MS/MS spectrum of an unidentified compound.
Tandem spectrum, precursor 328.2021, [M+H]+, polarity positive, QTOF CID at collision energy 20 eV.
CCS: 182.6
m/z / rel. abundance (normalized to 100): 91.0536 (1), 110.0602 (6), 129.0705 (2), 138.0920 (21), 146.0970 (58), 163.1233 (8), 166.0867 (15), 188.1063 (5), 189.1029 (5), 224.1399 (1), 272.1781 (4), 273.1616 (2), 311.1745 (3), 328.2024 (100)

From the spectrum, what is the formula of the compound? C19H25N3O2. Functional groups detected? amide, primary amine, benzene ring, pyrrolidine. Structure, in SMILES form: CCc1noc(CC)c1CC(=O)N1CC(N)C(c2ccccc2)C1.
